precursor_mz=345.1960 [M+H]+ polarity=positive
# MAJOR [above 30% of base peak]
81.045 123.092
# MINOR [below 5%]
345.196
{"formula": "C15H28N4O3S", "fragments": "123.092 C7H11N2+, 81.045 C4H5N2+", "smiles": "CCCn1cc(CN2CCCN(S(=O)(=O)CCOC)CC2)cn1", "name": "1-(2-methoxyethanesulfonyl)-4-[(1-propyl-1H-pyrazol-4-yl)methyl]-1,4-diazepane", "instrument": "Bruker timsTOF Pro 2", "collision_energy": "20/40/60 eV combined", "ccs": "180.9"}
